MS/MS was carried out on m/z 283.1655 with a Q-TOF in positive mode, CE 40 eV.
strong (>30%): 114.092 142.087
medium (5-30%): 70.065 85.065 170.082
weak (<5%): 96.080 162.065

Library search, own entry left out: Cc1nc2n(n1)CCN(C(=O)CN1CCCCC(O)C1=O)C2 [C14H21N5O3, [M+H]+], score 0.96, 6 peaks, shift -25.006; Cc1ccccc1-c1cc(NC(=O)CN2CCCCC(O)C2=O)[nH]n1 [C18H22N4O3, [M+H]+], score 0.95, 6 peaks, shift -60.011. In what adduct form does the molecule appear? [M+H]+. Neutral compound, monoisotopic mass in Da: 282.1580. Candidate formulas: C14H28ClFS (-0.7 ppm), C14H22N2O4 (+0.9 ppm), C9H23ClN6O2 (+4.0 ppm), C17H21F3 (-4.6 ppm), C12H21F3N2O2 (+9.6 ppm); 17 CHNOPSFCl formulas within 10 ppm. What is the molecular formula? C14H22N2O4. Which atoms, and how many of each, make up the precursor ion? C14H23N2O4+. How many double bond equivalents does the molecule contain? 5. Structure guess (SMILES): O=C(CN1CCCCC(O)C1=O)N1CC2(CCOC2)C1. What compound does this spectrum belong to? 3-hydroxy-1-(2-{6-oxa-2-azaspiro[3.4]octan-2-yl}-2-oxoethyl)azepan-2-one.
